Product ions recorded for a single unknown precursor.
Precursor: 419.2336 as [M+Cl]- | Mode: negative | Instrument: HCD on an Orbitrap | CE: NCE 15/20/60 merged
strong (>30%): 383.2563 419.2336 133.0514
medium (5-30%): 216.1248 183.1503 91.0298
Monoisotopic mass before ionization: 384.2638. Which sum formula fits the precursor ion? C21H32ClN6O-. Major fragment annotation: 383.2563 C21H31N6O-, 216.1248 C11H14N5-, 183.1503 C10H19N2O-, 133.0514 C6H5N4-. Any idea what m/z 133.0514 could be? C6H5N4-. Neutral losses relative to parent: ClH (hydrogen chloride) to 383.2563. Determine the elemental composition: C21H32N6O. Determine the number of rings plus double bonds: 9. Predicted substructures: amide; tertiary amine; piperidine. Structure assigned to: N-[2-cyclopropyl-2-({pyrrolo[2,1-f][1,2,4]triazin-4-yl}amino)ethyl]-1-(2-methylpropyl)piperidine-3-carboxamide. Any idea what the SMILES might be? CC(C)CN1CCCC(C(=O)NCC(Nc2ncnn3cccc23)C2CC2)C1.
